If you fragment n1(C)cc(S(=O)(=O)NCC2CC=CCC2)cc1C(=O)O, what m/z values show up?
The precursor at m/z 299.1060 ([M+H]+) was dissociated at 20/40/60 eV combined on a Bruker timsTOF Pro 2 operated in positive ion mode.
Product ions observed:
+++, 30-100%: 140.035	188.002 [C6H6NO4S+]. ++, 5-30%: 80.050 [C5H6N+]	95.087 [C7H11+]	124.040 [C6H6NO2+]	217.029 [C7H9N2O4S+]. +, 0-5%: 78.035 [C5H4N+]	79.042 [C5H5N+]	93.071 [C7H9+]	172.007 [C6H6NO3S+]	299.108 [C13H19N2O4S+].
CCS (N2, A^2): 194.4
